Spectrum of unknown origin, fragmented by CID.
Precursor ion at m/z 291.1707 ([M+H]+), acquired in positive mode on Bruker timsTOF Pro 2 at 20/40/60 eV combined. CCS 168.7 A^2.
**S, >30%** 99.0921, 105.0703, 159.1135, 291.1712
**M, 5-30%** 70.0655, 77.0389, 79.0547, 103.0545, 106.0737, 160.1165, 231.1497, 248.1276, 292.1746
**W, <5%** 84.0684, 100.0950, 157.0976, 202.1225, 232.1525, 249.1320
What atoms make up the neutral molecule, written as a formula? C16H22N2O3. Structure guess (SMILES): Cc1ccccc1CC(=O)N1CCN(CCC(=O)O)CC1.
